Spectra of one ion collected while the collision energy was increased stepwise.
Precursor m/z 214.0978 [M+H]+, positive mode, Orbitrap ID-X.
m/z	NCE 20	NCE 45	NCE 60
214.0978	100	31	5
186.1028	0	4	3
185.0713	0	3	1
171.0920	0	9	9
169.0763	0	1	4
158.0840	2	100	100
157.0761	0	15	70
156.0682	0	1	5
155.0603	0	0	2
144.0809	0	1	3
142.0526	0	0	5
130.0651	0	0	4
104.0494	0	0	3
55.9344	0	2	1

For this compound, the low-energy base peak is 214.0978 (C12H12N3O+) and the high-energy base peak is 158.0840 (C10H10N2+).
Question: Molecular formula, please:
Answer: C12H11N3O
Question: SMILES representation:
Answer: c12[nH]c(-c3ccncc3)cc1C(=O)NCC2
